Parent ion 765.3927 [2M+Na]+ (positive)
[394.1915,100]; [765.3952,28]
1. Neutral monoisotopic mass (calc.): 371.2009
2. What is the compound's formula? C21H26FN3O2
3. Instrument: Bruker timsTOF Pro 2
4. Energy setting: 20 eV
5. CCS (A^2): 280.6
